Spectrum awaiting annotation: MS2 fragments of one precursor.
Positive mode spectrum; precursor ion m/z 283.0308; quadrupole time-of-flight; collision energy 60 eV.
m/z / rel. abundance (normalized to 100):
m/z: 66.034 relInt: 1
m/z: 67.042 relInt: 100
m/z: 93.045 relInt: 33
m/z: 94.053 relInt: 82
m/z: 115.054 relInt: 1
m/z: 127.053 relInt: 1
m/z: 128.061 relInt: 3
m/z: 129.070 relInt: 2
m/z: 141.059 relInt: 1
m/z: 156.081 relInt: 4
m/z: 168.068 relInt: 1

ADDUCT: [M+H]+
NEUTRAL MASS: 282.0230
PRECURSOR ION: C12H12ClN2O2S+
FRAGMENTS: 94.053 C5H6N2+; 93.045 C5H5N2+
FORMULA: C12H11ClN2O2S
RDBE: 8
GROUPS: aniline nitrogen; sulfonamide; benzene ring; pyridine; aryl chloride
SMILES: Cc1ccc(S(=O)(=O)Nc2cccnc2)c(Cl)c1
